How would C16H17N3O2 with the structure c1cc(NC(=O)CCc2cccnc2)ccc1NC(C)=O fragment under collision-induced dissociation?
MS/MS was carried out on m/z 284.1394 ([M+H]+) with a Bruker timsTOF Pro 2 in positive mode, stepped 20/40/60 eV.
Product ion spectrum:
strong (>30%): 284.140 [C16H18N3O2+] 242.129 [C14H16N3O+] 106.066 [C7H8N+] 134.061 [C8H8NO+]
medium (5-30%): 93.058 [C6H7N+] 92.050 [C6H6N+] 109.076 [C6H9N2+] 266.129 [C16H16N3O+]
CCS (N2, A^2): 159.4
